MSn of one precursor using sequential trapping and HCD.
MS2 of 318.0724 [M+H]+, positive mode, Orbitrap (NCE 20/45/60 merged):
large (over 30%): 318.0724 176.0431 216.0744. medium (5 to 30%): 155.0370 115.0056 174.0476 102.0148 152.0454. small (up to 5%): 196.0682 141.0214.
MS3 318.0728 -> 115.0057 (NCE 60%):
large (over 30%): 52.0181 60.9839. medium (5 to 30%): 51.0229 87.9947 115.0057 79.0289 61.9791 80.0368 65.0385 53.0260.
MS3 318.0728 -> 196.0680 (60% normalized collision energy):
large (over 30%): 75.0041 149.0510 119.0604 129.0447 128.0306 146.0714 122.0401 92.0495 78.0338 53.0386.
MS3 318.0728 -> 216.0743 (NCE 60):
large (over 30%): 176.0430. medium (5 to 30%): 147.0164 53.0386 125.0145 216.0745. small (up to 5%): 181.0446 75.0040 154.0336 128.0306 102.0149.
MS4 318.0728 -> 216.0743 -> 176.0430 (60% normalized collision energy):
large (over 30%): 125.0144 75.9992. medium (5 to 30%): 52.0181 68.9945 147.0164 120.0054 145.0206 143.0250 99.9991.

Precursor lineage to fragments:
C12H12ClF3N5+ -(C8H8F3N3)-> C4H4ClN2+
C12H12ClF3N5+ -(C3H4ClFN2)-> C9H8F2N3+
C12H12ClF3N5+ -(C3H3ClN2)-> C9H9F3N3+ -(C3H4)-> C6H5F3N3+
Q: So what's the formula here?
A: C12H11ClF3N5
Q: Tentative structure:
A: FC(F)(F)c1cc(N2CC(Cn3cc(Cl)cn3)C2)ncn1
Q: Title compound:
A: 4-{3-[(4-chloro-1H-pyrazol-1-yl)methyl]azetidin-1-yl}-6-(trifluoromethyl)pyrimidine
